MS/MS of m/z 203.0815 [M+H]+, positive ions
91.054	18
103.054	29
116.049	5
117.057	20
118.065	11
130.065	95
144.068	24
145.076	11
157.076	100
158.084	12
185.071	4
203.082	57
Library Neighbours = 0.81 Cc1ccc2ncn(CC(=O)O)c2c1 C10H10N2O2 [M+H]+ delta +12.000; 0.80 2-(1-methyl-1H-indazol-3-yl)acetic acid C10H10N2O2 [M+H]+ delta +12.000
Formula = C11H10N2O2
Fragments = 185.071 C11H9N2O+, 158.084 C10H10N2+, 157.076 C10H9N2+, 145.076 C9H9N2+, 144.068 C9H8N2+
Neutral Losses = H2O (water) to 185.071, CH2O2 (formic acid (or H2O + CO)) to 157.076
Smiles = O=C(O)Cn1cncc1-c1ccccc1
Instrument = Orbitrap ID-X
Collision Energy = NCE 45%
